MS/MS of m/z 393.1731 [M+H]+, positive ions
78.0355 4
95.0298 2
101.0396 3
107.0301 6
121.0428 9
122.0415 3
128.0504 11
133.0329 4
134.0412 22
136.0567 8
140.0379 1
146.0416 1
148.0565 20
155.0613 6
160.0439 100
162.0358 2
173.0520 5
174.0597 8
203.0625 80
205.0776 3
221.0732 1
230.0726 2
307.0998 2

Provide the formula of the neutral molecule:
C22H21FN4O2
Key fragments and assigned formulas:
205.0776 C11H10FN2O+, 203.0625 C11H8FN2O+, 174.0597 C10H7FN2+, 173.0520 C10H6FN2+, 160.0439 C9H5FN2+
Structure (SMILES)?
Cc1cc(=O)c(C(=O)N(c2ccccn2)C2CCCC2)nn1-c1ccccc1F
Which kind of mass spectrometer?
Bruker timsTOF Pro 2
CE:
60 eV
CCS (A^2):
185.6
